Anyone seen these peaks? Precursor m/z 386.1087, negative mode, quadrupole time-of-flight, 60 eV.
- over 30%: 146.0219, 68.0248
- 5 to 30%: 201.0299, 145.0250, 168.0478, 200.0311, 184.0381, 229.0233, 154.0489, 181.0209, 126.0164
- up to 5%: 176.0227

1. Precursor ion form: [M+HCOO]-
2. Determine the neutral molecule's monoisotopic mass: 341.1100
3. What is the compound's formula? C14H14F3N5O2
4. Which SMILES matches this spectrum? FC(F)(F)c1ccc(C(=O)N2CCC(O)(Cn3ccnn3)C2)nc1
5. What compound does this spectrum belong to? 3-[(1H-1,2,3-triazol-1-yl)methyl]-1-[5-(trifluoromethyl)pyridine-2-carbonyl]pyrrolidin-3-ol
